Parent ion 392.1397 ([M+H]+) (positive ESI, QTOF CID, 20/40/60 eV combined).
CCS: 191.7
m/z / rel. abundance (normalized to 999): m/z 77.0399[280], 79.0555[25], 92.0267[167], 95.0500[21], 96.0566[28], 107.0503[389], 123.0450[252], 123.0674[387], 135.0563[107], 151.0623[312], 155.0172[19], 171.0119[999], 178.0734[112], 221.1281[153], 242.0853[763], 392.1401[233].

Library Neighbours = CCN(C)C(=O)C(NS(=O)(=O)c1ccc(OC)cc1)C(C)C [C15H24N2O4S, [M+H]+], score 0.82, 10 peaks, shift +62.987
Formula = C17H21N5O4S
Smiles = COc1ccc(S(=O)(=O)NC(c2nc(-c3ccn(C)n3)no2)C(C)C)cc1
